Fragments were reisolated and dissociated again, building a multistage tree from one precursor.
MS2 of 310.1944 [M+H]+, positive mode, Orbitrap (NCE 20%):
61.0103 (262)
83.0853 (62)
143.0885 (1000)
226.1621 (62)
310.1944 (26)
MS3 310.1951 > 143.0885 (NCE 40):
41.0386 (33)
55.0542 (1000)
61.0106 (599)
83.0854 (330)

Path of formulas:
C16H28N3OS+ -(C8H13N3O)-> C8H15S+
FORMULA	C16H27N3OS
SMILES	Cc1nc(C2(NCCSC3CCCCC3)CCCC2)no1
